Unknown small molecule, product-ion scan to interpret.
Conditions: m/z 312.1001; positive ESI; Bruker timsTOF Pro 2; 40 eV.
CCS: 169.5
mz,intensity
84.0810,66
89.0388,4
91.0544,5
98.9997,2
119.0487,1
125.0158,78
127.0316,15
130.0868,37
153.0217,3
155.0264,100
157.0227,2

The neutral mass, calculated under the [M+H]+ assumption, is 312.1001 - 1.0073 = 311.0928 Da.
Formula: C15H18ClNO4, +1.2 ppm, RDBE 7 (one of 51 candidates at 10 ppm).
Diagnostic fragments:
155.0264 C8H8ClO+, loss of C7H11NO3
130.0868 C6H12NO2+, loss of C9H7ClO2
127.0316 C7H8Cl+, loss of C8H11NO4
125.0158 C7H6Cl+, loss of C8H13NO4; chlorobenzyl
91.0544 C7H7+, loss of C8H12ClNO4; benzyl/tropylium
89.0388 C7H5+, loss of C8H14ClNO4
84.0810 C5H10N+, loss of C10H9ClO4; tetrahydropyridinium (piperidine type)
Proposed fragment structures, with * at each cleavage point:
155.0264 *Cc1cc(Cl)ccc1OC
130.0868 *N1CCCCC1C(=O)O
127.0316 *Cc1cc(Cl)ccc1*
125.0158 *Cc1cc(Cl)ccc1*
Final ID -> COc1ccc(Cl)cc1CC(=O)N1CCCCC1C(=O)O | C15H18ClNO4
